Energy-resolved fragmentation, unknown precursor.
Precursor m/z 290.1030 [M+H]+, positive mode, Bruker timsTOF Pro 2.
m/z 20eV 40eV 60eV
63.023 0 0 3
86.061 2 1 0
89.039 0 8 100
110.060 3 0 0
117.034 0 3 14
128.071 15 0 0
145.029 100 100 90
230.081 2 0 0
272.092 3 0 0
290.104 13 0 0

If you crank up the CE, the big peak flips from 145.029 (C9H5O2+) to 89.039 (C7H5+).
fragments	145.029 C9H5O2+; 128.071 C6H10NO2+; 117.034 C8H5O+; 89.039 C7H5+
formula	C15H15NO5
smiles	C(=O)(c1coc2ccccc12)N1CCOC(CC(=O)O)C1
